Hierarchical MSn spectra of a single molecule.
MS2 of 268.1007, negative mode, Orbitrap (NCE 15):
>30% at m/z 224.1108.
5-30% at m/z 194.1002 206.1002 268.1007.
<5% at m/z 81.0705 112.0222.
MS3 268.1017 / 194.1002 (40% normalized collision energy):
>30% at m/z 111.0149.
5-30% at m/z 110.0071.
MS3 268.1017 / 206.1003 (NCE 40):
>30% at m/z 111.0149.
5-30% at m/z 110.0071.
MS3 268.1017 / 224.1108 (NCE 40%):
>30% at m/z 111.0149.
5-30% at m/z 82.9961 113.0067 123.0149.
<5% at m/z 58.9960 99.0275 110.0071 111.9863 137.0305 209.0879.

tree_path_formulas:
C13H18NO3S-, minus C2H2O3 gives C11H16NS-
C13H18NO3S-, minus CH2O3 gives C12H16NS-
C13H18NO3S-, minus CO2 gives C12H18NOS-
{"adduct": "[M-H]-", "formula": "C13H19NO3S", "smiles": "C1CCCCC(CO)N1Cc1ccsc1C(=O)O"}
